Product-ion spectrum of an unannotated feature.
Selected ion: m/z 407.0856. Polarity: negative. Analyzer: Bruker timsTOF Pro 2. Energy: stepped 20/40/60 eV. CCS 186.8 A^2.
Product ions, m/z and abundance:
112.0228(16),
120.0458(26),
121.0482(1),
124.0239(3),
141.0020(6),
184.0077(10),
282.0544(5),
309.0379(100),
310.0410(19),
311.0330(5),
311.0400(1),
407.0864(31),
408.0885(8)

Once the [M-H]- adduct is accounted for, M = 407.0856 + 1.0073 = 408.0929 Da.
Mass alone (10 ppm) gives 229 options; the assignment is C17H20N4O4S2, error +0.7 ppm, RDBE 10.
So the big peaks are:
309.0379 C13H13N2O3S2-, loss of C4H6N2O
282.0544 C11H12N3O4S-, loss of C6H7NS
184.0077 C7H6NO3S-, loss of C10H13N3OS
141.0020 C6H5O2S-, loss of C11H14N4O2S
120.0458 C7H6NO-, loss of C10H13N3O3S2
112.0228 C5H6NS-, loss of C12H13N3O4S
In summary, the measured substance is O=S(=O)(c1cccc(C(=O)NCCc2csc(C)n2)c1)N1CCNC(=O)C1, of composition C17H20N4O4S2.
